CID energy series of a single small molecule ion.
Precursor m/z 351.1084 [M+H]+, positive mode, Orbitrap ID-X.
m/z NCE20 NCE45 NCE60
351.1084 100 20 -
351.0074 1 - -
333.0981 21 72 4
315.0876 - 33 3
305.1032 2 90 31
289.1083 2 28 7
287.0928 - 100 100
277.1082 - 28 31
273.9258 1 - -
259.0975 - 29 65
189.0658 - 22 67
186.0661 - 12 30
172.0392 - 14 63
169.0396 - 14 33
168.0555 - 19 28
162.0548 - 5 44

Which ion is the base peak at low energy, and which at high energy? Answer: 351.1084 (C18H15N4O4+) and 287.0928 (C17H11N4O+), respectively.
{"fragments": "333.0981 C18H13N4O3+; 315.0876 C18H11N4O2+; 305.1032 C17H13N4O2+; 289.1083 C17H13N4O+; 287.0928 C17H11N4O+; 277.1082 C16H13N4O+; 259.0975 C16H11N4+; 186.0661 C10H8N3O+", "formula": "C18H14N4O4", "smiles": "O=C(O)c1cccc(Nc2ccnc(Nc3ccccc3C(=O)O)n2)c1"}
